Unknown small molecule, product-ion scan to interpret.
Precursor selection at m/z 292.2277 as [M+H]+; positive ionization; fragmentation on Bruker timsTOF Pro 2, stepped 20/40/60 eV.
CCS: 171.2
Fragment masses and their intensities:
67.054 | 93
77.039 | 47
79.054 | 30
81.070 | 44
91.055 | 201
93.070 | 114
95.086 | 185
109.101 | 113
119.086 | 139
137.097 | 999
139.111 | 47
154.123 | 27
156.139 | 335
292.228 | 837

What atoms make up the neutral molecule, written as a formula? C18H29NO2. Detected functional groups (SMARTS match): amide. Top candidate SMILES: O=C(NC1CCCC12CCOCC2)C1CC12CCCCC2.
